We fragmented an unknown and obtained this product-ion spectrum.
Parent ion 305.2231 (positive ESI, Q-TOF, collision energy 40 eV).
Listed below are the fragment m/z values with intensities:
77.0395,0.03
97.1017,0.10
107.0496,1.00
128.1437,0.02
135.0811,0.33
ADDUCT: [M+H]+
NEUTRAL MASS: 304.2151
PRECURSOR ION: C18H29N2O2+
FRAGMENTS: 135.0811 C9H11O+, 107.0496 C7H7O+, 97.1017 C7H13+
DIAGNOSTIC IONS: 107.0496 = hydroxybenzyl; 77.0395 = phenyl
FORMULA: C18H28N2O2
RDBE: 6
GROUPS: phenol, urea, benzene ring
SMILES: CC(Cc1ccc(O)cc1)NC(=O)N(C)C1CCCCCC1
